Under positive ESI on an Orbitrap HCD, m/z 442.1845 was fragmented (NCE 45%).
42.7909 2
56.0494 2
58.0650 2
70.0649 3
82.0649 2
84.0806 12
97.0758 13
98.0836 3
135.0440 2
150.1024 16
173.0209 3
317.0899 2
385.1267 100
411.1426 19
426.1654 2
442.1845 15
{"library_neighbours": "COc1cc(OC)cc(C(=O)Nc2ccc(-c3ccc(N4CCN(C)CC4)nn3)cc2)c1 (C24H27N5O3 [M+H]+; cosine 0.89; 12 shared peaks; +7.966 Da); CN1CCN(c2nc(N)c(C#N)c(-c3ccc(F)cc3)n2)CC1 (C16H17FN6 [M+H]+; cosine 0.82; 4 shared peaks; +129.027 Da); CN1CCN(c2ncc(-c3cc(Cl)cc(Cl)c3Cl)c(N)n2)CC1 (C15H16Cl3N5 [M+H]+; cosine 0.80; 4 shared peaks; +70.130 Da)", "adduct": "[M+H]+", "formula": "C23H22F3N5O", "smiles": "CN1CCN(c2ccc(-c3cccc(NC(=O)c4ccc(C(F)(F)F)cc4)c3)nn2)CC1"}
